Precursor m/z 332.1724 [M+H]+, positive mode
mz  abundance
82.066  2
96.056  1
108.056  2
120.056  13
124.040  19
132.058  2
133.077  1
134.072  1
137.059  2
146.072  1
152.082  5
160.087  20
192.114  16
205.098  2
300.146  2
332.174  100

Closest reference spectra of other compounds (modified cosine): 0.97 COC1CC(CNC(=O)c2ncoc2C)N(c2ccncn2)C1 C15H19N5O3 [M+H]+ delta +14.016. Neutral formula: C16H21N5O3. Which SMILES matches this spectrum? CCc1ocnc1C(=O)NCC1CC(OC)CN1c1ccncn1. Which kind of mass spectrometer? Bruker timsTOF Pro 2. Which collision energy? 20/40/60 eV combined. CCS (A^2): 180.5.
